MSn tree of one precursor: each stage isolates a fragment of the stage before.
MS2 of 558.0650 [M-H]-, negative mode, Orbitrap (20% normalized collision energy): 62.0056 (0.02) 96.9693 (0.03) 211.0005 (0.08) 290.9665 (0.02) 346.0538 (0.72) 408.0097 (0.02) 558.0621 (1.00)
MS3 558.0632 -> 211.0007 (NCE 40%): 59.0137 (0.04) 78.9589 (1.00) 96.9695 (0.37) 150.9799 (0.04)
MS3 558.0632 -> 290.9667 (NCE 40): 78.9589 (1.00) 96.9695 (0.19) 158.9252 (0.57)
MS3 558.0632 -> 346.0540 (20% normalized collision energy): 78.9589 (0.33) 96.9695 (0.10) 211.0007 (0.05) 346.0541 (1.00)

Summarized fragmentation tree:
C15H22N5O14P2- -(C10H14N5O7P)-> C5H8O7P-
1. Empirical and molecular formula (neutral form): C15H23N5O14P2
2. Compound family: Purine nucleotides / Purine ribonucleotides
3. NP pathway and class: Carbohydrates; Nucleosides
4. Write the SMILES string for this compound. Nc1ncnc2c1ncn2C1OC(COP(=O)(O)OP(=O)(O)OCC(O)C(O)C(O)C=O)C(O)C1O
5. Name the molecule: Adenosine 5'-diphosphoribose
6. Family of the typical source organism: Fabaceae
